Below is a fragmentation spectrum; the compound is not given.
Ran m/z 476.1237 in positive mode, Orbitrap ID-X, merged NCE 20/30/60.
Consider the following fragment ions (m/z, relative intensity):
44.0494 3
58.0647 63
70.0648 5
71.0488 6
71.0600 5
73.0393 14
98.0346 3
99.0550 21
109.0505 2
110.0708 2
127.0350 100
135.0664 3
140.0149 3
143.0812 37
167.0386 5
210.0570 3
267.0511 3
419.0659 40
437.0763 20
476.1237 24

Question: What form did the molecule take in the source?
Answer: [M+H]+
Question: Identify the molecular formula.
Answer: C18H23F2N5O4S2
Question: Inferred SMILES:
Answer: CC(Nc1cc(NS(=O)(=O)N2CCC2)nc(SCc2cccc(F)c2F)n1)C(O)CO
